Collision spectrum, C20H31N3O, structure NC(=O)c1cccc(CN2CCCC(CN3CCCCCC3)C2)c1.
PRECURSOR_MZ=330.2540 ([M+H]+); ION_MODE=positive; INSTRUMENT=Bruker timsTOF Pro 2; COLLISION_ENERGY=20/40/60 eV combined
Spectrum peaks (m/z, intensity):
S, >30%: 110.0604,112.1124,134.0603,231.1499,330.2547
M, 5-30%: 79.0546,106.0653,153.1027,177.1027
W, <5%: 77.0388
CCS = 177.6
